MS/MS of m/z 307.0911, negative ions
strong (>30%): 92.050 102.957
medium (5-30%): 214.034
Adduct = [M-H]-
Formula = C18H16N2OS
Fragments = 214.034 C12H8NOS-, 92.050 C6H6N-
Groups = urea; benzene ring; thiophene
Smiles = O=C(NCc1ccccc1-c1ccsc1)Nc1ccccc1
Name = 1-phenyl-3-(2-(thiophen-3-yl)benzyl)urea
Instrument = Orbitrap ID-X
Collision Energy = NCE 20
